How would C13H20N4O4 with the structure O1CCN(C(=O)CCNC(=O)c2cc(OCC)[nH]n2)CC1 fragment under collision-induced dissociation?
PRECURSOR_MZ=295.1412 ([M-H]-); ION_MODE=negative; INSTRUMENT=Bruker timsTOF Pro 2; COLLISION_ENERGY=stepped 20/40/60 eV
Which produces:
high [> 30 %] | 154.063 [C6H8N3O2-]
mid [5–30 %] | 82.018 [C3H2N2O-]; 136.052 [C6H6N3O-]
